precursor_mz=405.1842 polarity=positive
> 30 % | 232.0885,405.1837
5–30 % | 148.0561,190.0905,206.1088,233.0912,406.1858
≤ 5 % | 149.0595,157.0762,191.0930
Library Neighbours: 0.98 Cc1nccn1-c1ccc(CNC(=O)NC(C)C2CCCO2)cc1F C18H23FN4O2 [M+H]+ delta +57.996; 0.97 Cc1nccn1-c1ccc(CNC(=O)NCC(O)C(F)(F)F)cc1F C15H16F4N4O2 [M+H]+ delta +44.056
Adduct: [M+H]+
Formula: C22H21FN6O
Smiles: Cc1nccn1-c1ccc(CNC(=O)NCc2ccc(-c3ccn[nH]3)cc2)cc1F
Instrument: Bruker timsTOF Pro 2
Collision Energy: 20/40/60 eV combined
Ccs: 185.8
